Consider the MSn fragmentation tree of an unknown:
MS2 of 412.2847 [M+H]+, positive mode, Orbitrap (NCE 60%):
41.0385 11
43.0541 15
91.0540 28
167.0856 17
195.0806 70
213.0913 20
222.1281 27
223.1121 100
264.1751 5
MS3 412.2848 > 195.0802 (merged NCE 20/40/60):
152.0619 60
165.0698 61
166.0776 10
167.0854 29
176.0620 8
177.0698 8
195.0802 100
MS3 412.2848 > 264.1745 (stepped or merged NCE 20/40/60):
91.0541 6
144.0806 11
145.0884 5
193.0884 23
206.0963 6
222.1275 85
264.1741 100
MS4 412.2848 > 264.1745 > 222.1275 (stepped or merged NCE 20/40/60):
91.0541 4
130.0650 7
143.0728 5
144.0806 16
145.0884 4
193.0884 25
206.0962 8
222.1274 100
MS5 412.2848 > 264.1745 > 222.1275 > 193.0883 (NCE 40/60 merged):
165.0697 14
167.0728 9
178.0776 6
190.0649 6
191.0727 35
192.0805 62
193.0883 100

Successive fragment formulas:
C26H38NO3+ -(C12H27NO2)-> C14H11O+
C26H38NO3+ -(C7H16O3)-> C19H22N+ -(C3H6)-> C16H16N+ -(C2H5)-> C14H11N+
Which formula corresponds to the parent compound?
C26H37NO3
Structure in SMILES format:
CC(C)C(=O)Oc1ccc(CO)cc1C(CCN(C(C)C)C(C)C)c1ccccc1
Proper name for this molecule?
Fesoterodine
